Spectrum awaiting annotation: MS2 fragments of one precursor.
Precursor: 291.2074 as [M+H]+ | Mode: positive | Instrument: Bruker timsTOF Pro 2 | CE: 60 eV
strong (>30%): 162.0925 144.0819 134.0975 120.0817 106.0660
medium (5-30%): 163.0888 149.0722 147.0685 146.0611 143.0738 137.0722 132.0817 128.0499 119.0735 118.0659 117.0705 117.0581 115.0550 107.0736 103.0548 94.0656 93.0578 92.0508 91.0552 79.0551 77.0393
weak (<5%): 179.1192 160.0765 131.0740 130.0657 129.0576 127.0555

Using [M+H]+, the arithmetic 291.2074 - 1.0073 gives 290.2001 Da for M.
Accurate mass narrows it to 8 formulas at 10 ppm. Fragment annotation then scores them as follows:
C17H26N2O2 +2.4 ppm, 91%
C12H27ClN6 +5.3 ppm, 16%
C10H23FN8O +7.7 ppm, 24%
In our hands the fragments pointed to C17H26N2O2: +2.4 ppm, RDBE 6.
Main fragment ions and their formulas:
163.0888 C9H11N2O+, loss of C8H16O
162.0925 C10H12NO+, loss of C7H15NO
144.0819 C10H10N+, loss of C7H17NO2
134.0975 C9H12N+, loss of C8H15NO2
120.0817 C8H10N+, loss of C9H17NO2
119.0735 C8H9N+, loss of C9H18NO2
118.0659 C8H8N+, loss of C9H19NO2
107.0736 C7H9N+, loss of C10H18NO2
106.0660 C7H8N+, loss of C10H19NO2
Putative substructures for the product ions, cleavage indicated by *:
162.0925 *C(=O)c1ccc(C)nc1C(C)C
134.0975 *c1ccc(C)nc1C(C)C
The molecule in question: N-[1-(1-methoxycyclobutyl)ethyl]-6-methyl-2-(propan-2-yl)pyridine-3-carboxamide (C17H26N2O2), SMILES COC1(C(C)NC(=O)c2ccc(C)nc2C(C)C)CCC1.
